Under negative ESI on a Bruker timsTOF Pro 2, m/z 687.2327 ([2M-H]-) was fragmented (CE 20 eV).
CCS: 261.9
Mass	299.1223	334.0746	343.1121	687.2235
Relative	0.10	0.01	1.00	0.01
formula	C18H20N2O3S
fragments	343.1121 C18H19N2O3S-; 299.1223 C17H19N2OS-
smiles	CC(C)c1ccc(C2CC2C(=O)NCc2nc(C(=O)O)cs2)cc1
